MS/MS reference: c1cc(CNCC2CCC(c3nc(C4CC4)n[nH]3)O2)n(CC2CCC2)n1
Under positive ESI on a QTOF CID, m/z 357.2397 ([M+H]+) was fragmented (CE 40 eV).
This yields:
ions <- data.frame(mass_to_charge = c(67.0546, 81.0446, 83.0606, 95.0606, 121.0763, 149.1079, 162.1031, 190.0980, 192.1140),
  intensity = c(20, 37, 330, 581, 57, 999, 23, 27, 21))
